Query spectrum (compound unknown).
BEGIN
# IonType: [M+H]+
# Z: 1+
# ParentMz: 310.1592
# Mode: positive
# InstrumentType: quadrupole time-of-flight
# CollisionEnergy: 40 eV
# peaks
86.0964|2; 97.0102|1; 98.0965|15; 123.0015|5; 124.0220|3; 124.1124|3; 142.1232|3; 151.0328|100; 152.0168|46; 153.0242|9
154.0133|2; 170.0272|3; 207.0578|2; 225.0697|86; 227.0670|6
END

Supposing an [M+H]+ ion, M works out to 310.1592 - 1.0073 = 309.1519 Da.
Filtering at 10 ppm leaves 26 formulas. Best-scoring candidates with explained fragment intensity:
C15H23N3O2S +2.7 ppm, 96%
C14H25ClFNO3 +4.0 ppm, 75%
C13H25FNO4P +4.5 ppm, 73%
C10H24ClN7S +5.4 ppm, 54%
Assigning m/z 152.0168 as C7H6NOS+ works for C15H23N3O2S; the same peak has no subformula in C14H25ClFNO3.
C15H23N3O2S (+2.7 ppm, RDBE 6) gives the best fit to the product ions.
Consistent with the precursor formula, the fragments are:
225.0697 C10H13N2O2S+, loss of piperidine (C5H11N)
170.0272 C7H8NO2S+, loss of C8H16N2
153.0242 C7H7NOS+, loss of C8H17N2O
152.0168 C7H6NOS+, loss of C8H18N2O
151.0328 C7H7N2S+, loss of C8H17NO2
123.0015 C5H3N2S+, loss of C10H21NO2
98.0965 C6H12N+, loss of C9H12N2O2S
Q: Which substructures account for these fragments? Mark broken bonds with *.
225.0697 *CC(CO)NC(=O)c1csc(C2CC2)n1
153.0242 *C(=O)c1csc(C2CC2)n1
152.0168 *C(=O)c1csc(C2CC2)n1
98.0965 *CN1CCCCC1
Structure: O=C(NC(CO)CN1CCCCC1)c1csc(C2CC2)n1 (C15H23N3O2S).
